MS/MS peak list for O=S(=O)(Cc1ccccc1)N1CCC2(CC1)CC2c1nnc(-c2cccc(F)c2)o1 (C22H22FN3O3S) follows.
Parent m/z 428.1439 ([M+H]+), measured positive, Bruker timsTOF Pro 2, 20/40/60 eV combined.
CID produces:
+ (up to 5%):
320.0872 [C15H15FN3O2S+]; 245.1094 [C14H14FN2O+]
++ (5 to 30%):
428.1446 [C22H23FN3O3S+]; 302.0766 [C15H13FN3OS+]
+++ (over 30%):
364.1830; 91.0547 [C7H7+]
Ion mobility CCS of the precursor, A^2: 197.1
